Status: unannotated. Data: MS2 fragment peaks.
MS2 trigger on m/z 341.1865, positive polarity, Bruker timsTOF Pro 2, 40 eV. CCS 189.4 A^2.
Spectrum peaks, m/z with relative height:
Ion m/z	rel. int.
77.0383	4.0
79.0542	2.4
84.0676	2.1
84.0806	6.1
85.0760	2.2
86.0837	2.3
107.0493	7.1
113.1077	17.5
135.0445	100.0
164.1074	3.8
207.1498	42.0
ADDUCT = [M+H]+
DIAGNOSTIC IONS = 77.0383 = phenyl
FORMULA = C20H24N2O3
SMILES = C1CN(CCOc2ccccc2)CCN1C(=O)c1ccc(C)cc1O
NAME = 5-methyl-2-[4-(2-phenoxyethyl)piperazine-1-carbonyl]phenol
